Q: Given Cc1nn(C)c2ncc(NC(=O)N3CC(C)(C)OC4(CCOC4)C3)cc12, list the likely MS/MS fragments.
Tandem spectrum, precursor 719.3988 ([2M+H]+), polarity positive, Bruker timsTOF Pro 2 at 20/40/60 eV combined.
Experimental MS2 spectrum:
m/z (Th) | Relative | ion
172.134 | 3 | C9H18NO2+
189.078 | 23 | C9H9N4O+
360.204 | 100 | C18H26N5O3+
CCS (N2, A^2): 265.4
